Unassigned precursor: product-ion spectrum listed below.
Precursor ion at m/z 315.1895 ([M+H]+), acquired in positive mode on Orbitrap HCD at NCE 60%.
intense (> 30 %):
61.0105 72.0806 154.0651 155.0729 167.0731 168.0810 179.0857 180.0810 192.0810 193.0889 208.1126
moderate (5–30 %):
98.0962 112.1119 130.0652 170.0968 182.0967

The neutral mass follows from [M+H]+ as 315.1895 - 1.0073 = 314.1822 Da.
Exam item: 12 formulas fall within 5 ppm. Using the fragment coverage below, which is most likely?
C13H25F3N2O3 +1.6 ppm, 11%
C19H26N2S +1.8 ppm, 96%
C16H27FN2OS -1.9 ppm, 19%
C11H22N8O3 +2.3 ppm, 11%
C9H24F2N8S +3.0 ppm, 67%
The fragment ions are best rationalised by C19H26N2S (delta +1.8 ppm, RDBE 8).
Fragment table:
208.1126 C15H14N+, loss of C4H13NS
193.0889 C14H11N+, loss of C5H16NS
180.0810 C13H10N+, loss of C6H17NS
167.0731 C12H9N+, loss of C7H18NS
154.0651 C11H8N+, loss of C8H19NS
72.0806 C4H10N+, loss of C15H17NS
61.0105 C2H5S+, loss of C17H22N2
Give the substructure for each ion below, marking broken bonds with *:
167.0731 *CC1c2cccc3[nH]cc(c23)CC1*
154.0651 *C1Cc2c[nH]c3cccc(c23)C1*
72.0806 *CN(*)CCC
Identity: pergolide, C19H26N2S, structure N1(CCC)CC(CSC)CC2c3cccc4[nH]cc(c34)CC21.
